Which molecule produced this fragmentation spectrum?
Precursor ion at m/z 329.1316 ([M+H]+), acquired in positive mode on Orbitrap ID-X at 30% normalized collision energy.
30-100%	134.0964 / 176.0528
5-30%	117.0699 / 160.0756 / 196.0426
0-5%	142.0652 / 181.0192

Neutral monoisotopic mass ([M+H]+): 329.1316 - 1.0073 = 328.1243 Da
formula_candidates=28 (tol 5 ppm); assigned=C18H20N2O2S; error=-0.7 ppm; rdbe=10
Annotated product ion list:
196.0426 C9H10NO2S+, loss of C9H11N
181.0192 C8H7NO2S+, loss of C10H14N
176.0528 C10H10NS+, loss of C8H11NO2
134.0964 C9H12N+, loss of C9H9NO2S
117.0699 C9H9+, loss of C9H12N2O2S
Product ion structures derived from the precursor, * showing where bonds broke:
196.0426 *C(=S)Nc1cc(OC)ccc1OC
176.0528 *C(=S)N1CCc2ccccc2C1
134.0964 *N1CCc2ccccc2C1
117.0699 *CCc1ccccc1C*
Formula C18H20N2O2S - structure c1cc(OC)c(NC(=S)N2CCc3ccccc3C2)cc1OC.
